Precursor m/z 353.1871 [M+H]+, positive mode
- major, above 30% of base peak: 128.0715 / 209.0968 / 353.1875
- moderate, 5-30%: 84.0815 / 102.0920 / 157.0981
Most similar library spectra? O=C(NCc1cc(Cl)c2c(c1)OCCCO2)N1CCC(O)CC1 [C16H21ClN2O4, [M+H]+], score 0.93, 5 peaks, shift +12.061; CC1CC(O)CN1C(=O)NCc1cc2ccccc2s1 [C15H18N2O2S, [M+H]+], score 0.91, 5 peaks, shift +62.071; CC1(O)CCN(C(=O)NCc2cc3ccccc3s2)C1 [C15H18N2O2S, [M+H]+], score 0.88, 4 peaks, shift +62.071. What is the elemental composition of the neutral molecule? C21H24N2O3. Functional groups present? alcohol; urea; benzene ring; piperidine. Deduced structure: O=C(NCc1ccc(-c2ccc3c(c2)CCO3)cc1)N1CCCC(O)C1. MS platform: Bruker timsTOF Pro 2. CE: 20 eV. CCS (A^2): 193.8.
